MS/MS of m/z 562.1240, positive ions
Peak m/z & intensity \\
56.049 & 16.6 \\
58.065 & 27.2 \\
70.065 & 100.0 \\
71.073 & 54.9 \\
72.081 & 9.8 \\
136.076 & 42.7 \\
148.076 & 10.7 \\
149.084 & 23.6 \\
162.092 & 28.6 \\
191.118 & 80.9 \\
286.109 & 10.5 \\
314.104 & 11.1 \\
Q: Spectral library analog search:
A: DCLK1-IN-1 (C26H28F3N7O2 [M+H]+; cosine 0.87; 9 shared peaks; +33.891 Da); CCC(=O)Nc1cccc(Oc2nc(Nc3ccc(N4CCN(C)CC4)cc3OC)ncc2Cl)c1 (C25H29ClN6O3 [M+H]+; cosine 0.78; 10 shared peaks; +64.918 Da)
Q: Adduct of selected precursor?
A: [M+H]+
Q: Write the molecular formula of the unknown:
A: C23H28BrN7O3S
Q: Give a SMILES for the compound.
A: C1CN(C)CCN1c1ccc(Nc2ncc(Br)c(Nc3ccccc3S(=O)(=O)NC)n2)c(OC)c1
Q: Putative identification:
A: ALK inhibitor 1
Q: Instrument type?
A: Orbitrap ID-X
Q: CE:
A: NCE 60%
